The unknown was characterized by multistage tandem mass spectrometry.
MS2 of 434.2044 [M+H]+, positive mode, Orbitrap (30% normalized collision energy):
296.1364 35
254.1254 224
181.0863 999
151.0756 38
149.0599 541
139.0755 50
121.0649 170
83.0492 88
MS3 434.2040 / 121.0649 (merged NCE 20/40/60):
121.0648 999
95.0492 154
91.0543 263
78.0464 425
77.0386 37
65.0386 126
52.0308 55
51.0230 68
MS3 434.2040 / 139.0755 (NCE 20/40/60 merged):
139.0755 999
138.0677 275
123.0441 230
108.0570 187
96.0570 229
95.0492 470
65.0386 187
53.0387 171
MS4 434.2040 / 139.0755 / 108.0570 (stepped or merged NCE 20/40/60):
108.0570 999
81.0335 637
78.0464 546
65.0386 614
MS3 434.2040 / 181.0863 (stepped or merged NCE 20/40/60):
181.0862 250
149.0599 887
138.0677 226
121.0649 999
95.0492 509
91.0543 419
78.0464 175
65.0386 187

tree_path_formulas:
C20H28N5O6+, minus C12H19N5O5 gives C8H9O+
C20H28N5O6+, minus C12H17N5O4 gives C8H11O2+, minus CH3O gives C7H8O+
C20H28N5O6+, minus C10H15N5O3 gives C10H13O3+
1. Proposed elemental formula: C20H27N5O6
2. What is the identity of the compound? Sdz mks 492
3. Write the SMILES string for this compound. COCCn1c(NC(CO)c2ccc(OC)c(OC)c2)nc2c1c(=O)n(C)c(=O)n2C
